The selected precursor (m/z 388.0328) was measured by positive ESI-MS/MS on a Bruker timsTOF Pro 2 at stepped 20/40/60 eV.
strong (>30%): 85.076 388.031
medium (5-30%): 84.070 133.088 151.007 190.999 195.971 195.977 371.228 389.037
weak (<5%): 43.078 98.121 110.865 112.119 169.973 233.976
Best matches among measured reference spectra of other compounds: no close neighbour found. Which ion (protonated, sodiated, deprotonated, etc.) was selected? [M+H]+. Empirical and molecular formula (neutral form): C14H18BrN3O3S. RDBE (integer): 7. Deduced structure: CC1CNCCN1S(=O)(=O)c1cc2c(cc1Br)CCC(=O)N2.
